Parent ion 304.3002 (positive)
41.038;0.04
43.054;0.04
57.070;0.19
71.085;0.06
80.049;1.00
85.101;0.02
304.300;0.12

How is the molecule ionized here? [M]+. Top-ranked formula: C21H38N+. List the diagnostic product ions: 57.070 = butyl cation. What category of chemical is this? Pyridinium derivatives. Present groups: pyridine; long alkyl chain. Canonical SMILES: CCCCCCCCCCCCCCCC[n+]1ccccc1. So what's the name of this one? Cetylpyridinium. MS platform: Orbitrap ID-X. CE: NCE 45%.
